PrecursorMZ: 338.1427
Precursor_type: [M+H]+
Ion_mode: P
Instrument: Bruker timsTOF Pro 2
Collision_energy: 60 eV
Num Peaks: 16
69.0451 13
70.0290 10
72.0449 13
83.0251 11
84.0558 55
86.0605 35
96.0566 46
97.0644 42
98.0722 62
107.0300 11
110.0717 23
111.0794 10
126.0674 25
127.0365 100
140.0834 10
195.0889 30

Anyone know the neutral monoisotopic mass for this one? 337.1350
Based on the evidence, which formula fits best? C15H17F2N5O2
MS2 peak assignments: 127.0365 C7H5F2+, 98.0722 C4H8N3+, 84.0558 C3H6N3+
Any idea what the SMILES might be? O1CCN(C(=O)NCc2cc(F)ccc2F)CC1c1nncn1C
